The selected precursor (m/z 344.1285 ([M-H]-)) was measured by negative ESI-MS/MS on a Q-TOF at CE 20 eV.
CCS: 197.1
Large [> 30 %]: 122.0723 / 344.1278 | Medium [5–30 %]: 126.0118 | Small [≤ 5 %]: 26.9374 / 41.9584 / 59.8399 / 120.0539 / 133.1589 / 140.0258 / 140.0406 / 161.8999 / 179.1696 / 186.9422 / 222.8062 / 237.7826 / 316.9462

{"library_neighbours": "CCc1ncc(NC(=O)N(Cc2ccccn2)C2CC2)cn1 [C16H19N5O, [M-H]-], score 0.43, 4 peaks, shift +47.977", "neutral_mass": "345.1356", "candidate_formulas": "C17H20ClN5O (+0.4 ppm), C12H22F3N3O3S (+6.9 ppm), C10H23N3O10 (-7.4 ppm), C10H19N9O3S (+7.6 ppm), C16H25FNO2PS (+8.7 ppm); 66 CHNOPSFCl formulas within 10 ppm", "formula": "C17H20ClN5O", "fragments": "126.0118 C6H5ClN-, 122.0723 C6H8N3-", "name": "3-[1-(4-chlorophenyl)pyrrolidin-3-yl]-1-methyl-1-[(pyrazin-2-yl)methyl]urea", "smiles": "CN(Cc1cnccn1)C(=O)NC1CCN(c2ccc(Cl)cc2)C1"}
